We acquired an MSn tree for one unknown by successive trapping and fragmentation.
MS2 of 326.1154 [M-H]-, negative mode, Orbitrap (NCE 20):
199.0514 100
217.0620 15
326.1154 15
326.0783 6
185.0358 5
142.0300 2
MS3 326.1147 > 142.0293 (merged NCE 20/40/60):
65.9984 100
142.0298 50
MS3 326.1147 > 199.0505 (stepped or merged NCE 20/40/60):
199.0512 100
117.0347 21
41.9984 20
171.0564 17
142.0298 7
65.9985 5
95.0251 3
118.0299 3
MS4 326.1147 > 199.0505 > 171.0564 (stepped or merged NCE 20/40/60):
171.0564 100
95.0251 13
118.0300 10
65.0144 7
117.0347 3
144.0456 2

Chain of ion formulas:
C17H16N3O4- -(C6H9NO2)-> C11H7N2O2- -(CO)-> C10H7N2O-
formula: C17H17N3O4
smiles: O=C(Cn1cnc2c(oc3ccccc32)c1=O)NC1CCOCC1
